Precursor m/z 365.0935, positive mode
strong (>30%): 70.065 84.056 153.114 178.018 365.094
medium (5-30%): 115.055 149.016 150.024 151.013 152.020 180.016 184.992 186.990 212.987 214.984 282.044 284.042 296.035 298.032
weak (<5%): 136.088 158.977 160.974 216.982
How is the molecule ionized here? [M+H]+. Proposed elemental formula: C17H18Cl2N4O. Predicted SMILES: Cn1cnnc1C1CCCN1C(=O)C1CC1c1cc(Cl)cc(Cl)c1. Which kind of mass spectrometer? Bruker timsTOF Pro 2. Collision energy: stepped 20/40/60 eV. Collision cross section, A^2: 193.9.
